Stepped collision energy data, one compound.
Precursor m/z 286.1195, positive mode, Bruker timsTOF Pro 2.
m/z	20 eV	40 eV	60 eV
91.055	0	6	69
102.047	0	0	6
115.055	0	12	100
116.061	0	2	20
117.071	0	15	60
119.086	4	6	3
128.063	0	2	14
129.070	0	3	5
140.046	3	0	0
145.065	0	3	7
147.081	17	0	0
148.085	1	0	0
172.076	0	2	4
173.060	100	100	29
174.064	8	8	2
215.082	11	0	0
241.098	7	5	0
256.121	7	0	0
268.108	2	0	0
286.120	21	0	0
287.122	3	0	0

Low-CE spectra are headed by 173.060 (C11H9O2+); high-CE spectra are headed by 115.055 (C9H7+).
1. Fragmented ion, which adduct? [M+H]+
2. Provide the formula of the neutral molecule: C15H15N3O3
3. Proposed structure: CCc1nonc1NC(=O)c1oc2ccc(C)cc2c1C
